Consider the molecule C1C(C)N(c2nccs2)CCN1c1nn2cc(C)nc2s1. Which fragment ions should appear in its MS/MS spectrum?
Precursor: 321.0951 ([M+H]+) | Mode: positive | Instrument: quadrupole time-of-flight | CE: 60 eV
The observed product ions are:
strong (>30%): 113.0172 [C4H5N2S+] 86.0060 [C3H4NS+]
medium (5-30%): 139.0330 [C6H7N2S+] 127.0329 [C5H7N2S+] 125.0173 [C5H5N2S+] 100.0217 99.0139
CCS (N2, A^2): 173.3
